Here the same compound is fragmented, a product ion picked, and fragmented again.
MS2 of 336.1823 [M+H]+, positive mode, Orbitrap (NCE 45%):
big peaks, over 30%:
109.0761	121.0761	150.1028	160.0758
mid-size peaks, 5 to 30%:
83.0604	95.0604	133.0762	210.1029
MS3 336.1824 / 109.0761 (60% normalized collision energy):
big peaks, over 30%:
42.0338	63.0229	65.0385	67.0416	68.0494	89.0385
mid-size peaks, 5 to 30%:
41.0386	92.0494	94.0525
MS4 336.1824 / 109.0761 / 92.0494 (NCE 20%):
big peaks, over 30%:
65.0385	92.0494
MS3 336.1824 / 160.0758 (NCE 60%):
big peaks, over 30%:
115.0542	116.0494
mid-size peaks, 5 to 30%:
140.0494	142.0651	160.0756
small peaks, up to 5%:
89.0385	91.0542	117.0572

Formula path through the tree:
C19H22N5O+, minus C13H13N3O gives C6H9N2+, minus H3N gives C6H6N+
FORMULA	C19H21N5O
SMILES	c1ccc2nc(C(=O)N3CC(N)C(c4cn(C)cn4)C3)cc(C)c2c1
NAME	rac-(3R,4S)-4-(1-methyl-1H-imidazol-4-yl)-1-(4-methylquinoline-2-carbonyl)pyrrolidin-3-amine
